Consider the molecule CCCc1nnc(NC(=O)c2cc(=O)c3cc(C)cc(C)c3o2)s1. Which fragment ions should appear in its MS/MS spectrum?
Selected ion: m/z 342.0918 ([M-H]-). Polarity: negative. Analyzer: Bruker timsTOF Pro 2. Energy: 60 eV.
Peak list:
[129.0710   9 <C10H9->, 131.0505   3 <C9H7O->, 145.0662   2 <C10H9O->, 172.0529   9, 173.0610   100 <C11H9O2->, 241.0616   7]
